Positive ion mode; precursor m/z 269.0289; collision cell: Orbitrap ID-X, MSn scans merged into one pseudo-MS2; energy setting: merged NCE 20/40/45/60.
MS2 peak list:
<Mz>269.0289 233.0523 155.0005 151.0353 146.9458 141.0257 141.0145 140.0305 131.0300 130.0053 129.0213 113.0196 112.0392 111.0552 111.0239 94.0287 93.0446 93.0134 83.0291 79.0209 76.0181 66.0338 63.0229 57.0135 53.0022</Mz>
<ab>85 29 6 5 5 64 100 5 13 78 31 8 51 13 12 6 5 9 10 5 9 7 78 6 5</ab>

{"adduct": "[M+H]+", "formula": "C12H7ClF2N2O", "smiles": "c1cc(NC(=O)c2ccc(F)c(F)c2)cnc1Cl"}
